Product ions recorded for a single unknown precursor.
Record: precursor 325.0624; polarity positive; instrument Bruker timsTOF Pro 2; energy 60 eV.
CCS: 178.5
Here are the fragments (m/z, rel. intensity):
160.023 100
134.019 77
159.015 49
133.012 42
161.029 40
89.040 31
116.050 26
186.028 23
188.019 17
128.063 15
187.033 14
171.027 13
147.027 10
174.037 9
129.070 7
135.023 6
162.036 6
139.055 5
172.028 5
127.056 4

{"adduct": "[M+H]+", "neutral_mass": "324.0544", "precursor_ion": "C15H12F3N2OS+", "fragments": "187.033 C10H7N2S+", "formula": "C15H11F3N2OS", "rdbe": "10", "groups": "amide; benzene ring; thiazole; trifluoromethyl; alkyne", "smiles": "C#CCN(CC(F)(F)F)C(=O)c1ccc(-c2cscn2)cc1"}
